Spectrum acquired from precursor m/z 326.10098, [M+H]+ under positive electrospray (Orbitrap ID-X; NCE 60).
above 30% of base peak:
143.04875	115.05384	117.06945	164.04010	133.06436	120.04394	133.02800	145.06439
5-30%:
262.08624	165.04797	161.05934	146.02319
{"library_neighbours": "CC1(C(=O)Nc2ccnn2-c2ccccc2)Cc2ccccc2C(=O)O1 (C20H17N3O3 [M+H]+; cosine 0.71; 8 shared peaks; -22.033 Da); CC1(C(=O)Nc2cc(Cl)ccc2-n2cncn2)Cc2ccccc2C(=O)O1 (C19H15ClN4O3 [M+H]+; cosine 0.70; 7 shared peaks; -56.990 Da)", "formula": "C18H15NO5", "precursor_ion": "C18H16NO5+", "smiles": "CC1(C(=O)Nc2ccccc2C(=O)O)Cc2ccccc2C(=O)O1"}
